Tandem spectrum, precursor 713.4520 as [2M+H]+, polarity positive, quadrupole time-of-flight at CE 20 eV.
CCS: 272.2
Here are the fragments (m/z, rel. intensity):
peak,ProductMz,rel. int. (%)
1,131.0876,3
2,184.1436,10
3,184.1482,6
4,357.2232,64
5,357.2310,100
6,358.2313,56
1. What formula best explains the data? C20H28N4O2
2. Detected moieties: urea; benzene ring
3. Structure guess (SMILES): CC(C)(C)c1nc(C(C)(C)NC(=O)NC(c2ccccc2)C2CC2)no1
